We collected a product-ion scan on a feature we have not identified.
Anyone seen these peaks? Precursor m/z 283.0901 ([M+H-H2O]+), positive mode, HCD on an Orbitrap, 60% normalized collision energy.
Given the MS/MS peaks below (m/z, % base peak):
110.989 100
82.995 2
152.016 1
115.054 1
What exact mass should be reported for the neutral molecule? 300.0932
Formula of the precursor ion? C16H15N2OS+
Assign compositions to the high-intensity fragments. 110.989 C5H3OS+
Identify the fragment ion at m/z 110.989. C5H3OS+
Loss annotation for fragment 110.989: C11H12N2
Deduce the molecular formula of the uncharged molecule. C16H16N2O2S
Ring/double-bond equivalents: 10
Contained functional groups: amide, alcohol, benzene ring, indole, thiophene
Canonical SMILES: Cn1ccc2cc(C(O)CNC(=O)c3ccsc3)ccc21
